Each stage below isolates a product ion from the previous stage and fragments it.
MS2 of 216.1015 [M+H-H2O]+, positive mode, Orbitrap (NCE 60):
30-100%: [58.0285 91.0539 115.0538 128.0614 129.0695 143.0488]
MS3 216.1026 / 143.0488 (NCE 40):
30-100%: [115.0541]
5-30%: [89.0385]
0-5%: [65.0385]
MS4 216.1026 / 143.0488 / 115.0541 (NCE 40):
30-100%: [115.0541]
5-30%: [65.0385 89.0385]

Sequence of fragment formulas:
C13H14NO2+, minus C3H7NO gives C10H7O+, minus CO gives C9H7+
FORMULA: C13H15NO3
CLASS: Organoheterocyclic compounds > Piperidines
SMILES: CN1C(=O)CCC(C(=O)O)C1c1ccccc1
NAME: 1-methyl-6-oxo-2-phenylpiperidine-3-carboxylic acid
